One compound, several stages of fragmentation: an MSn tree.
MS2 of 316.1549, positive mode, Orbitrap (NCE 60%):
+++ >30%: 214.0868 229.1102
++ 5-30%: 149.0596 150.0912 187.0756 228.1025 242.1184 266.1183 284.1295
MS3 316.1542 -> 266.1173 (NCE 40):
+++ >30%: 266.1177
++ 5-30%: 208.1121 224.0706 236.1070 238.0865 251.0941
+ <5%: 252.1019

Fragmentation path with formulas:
C18H22NO4+ -(CH6O2)-> C17H16NO2+
1. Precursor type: [M+H]+
2. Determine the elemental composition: C18H21NO4
3. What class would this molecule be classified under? Alkaloids and derivatives > Cephalotaxus alkaloids
4. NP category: Alkaloids / Tyrosine alkaloids
5. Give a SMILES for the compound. COC1=CC23CCCN2CCc2cc4c(cc2C3C1O)OCO4
6. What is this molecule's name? Cephalotaxine
